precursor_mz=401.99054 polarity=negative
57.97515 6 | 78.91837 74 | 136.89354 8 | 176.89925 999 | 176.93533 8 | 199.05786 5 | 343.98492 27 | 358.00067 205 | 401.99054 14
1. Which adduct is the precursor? [M-H]-
2. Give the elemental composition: C17H14BrN3O2S
3. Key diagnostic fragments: 78.91837 = bromide
4. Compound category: Organoheterocyclic compounds > Azoles > Triazoles
5. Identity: Lesinurad
6. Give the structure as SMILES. O=C(O)CSc1nnc(Br)n1-c1ccc(C2CC2)c2ccccc12
7. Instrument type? Orbitrap ID-X
8. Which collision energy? 15% (normalized)
